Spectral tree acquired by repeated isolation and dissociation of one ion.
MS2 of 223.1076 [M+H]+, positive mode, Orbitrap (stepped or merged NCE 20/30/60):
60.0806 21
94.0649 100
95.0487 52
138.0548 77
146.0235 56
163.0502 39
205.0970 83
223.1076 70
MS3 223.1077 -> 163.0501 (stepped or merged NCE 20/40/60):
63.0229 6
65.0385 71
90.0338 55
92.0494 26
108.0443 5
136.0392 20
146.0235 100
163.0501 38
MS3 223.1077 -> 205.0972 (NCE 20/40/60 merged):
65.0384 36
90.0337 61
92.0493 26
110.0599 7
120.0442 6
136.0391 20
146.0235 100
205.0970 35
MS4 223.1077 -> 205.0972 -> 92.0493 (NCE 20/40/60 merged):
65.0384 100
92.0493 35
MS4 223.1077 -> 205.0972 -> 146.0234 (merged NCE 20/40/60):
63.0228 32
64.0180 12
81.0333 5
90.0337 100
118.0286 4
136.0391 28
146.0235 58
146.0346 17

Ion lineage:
C11H15N2O3+ -(C3H8O)-> C8H7N2O2+
C11H15N2O3+ -(H2O)-> C11H13N2O2+ -(C5H7NO2)-> C6H6N+
C11H15N2O3+ -(H2O)-> C11H13N2O2+ -(C3H9N)-> C8H4NO2+
- What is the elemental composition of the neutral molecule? C11H14N2O3
- Suggested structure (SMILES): CC(C)NC(=O)Nc1cccc(C(=O)O)c1
